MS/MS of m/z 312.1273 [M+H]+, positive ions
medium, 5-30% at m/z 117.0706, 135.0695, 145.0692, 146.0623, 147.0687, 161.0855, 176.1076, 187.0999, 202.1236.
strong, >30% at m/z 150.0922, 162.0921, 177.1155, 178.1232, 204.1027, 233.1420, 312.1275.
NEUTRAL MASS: 311.1191
FORMULA: C15H21NO4S
SMILES: COc1ccc(C)c2c1N(C(=O)C(C)S(C)(=O)=O)CCC2
INSTRUMENT: Bruker timsTOF Pro 2
COLLISION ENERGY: 20/40/60 eV combined
CCS: 163.5
